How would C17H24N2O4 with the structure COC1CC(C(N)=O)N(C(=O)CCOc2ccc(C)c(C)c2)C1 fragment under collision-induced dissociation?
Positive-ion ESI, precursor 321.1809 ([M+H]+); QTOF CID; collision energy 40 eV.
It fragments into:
100.077  100 C5H10NO+; 135.081  57 C9H11O+; 177.092  26 C11H13O2+; 105.071  19 C8H9+; 68.051  15 C4H6N+; 123.082  7 C8H11O+; 107.086  7 C8H11+; 79.056  2 C6H7+
